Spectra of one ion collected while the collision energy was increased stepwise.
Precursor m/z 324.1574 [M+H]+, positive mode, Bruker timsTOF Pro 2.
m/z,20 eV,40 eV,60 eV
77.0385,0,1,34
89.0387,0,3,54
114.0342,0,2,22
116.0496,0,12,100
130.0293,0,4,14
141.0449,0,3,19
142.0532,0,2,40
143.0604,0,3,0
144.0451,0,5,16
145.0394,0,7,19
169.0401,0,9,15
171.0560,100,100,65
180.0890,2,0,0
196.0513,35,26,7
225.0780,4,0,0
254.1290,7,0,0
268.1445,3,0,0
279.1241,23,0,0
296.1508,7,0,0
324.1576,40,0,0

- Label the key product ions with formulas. 196.0513 C11H6N3O+; 171.0560 C10H7N2O+; 169.0401 C10H5N2O+; 145.0394 C8H5N2O+; 142.0532 C9H6N2+; 141.0449 C9H5N2+; 77.0385 C6H5+
- What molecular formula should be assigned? C16H17N7O
- Structure, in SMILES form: O=C(c1ccnn1-c1ccccc1)N1CCCC(c2nnn[nH]2)C1
